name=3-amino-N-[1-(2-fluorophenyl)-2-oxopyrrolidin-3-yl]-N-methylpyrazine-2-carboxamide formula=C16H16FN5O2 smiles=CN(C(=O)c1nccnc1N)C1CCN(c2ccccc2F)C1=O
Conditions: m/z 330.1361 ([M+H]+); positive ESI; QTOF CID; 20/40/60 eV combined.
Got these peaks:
ProductMz & Relative intensity & Ion \\
67.0295 & 15 &  \\
77.0391 & 7 & C6H5+ \\
94.0403 & 100 & C4H4N3+ \\
96.0559 & 3 & C4H6N3+ \\
122.0355 & 34 &  \\
124.0560 & 59 & C7H7FN+ \\
150.0705 & 6 & C9H9FN+ \\
162.0656 & 3 & C8H8N3O+ \\
179.0929 & 42 & C8H11N4O+ \\
207.0933 & 10 & C11H12FN2O+ \\
209.1084 & 18 & C11H14FN2O+ \\
330.1361 & 86 & C16H17FN5O2+ \\
Collision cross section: 173.2
